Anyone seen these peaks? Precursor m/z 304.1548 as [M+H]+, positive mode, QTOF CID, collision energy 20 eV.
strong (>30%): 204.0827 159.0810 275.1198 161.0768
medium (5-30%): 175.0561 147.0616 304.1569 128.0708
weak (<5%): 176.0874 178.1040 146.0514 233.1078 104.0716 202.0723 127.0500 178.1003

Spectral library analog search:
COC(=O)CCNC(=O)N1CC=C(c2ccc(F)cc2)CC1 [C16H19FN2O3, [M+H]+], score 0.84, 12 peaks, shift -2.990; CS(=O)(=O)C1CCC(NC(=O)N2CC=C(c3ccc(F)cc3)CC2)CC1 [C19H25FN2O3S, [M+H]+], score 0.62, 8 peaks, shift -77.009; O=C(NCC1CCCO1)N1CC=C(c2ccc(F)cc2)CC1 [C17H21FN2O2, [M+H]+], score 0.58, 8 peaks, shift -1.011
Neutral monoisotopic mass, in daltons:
303.1471
Candidate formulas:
C17H21NO4 (+1.5 ppm), C18H17N5 (-2.9 ppm), C15H18FN5O (-6.6 ppm); 23 CHNOPSFCl formulas within 10 ppm
What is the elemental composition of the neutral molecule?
C17H21NO4
Which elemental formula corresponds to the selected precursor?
C17H22NO4+
Fragment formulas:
275.1198 C15H17NO4+; 233.1078 C13H15NO3+; 159.0810 C11H11O+; 128.0708 C6H10NO2+; 104.0716 C4H10NO2+
Top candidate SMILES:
O=C(O)CC1CN(C(=O)c2ccc(C3CCC3)cc2)CCO1
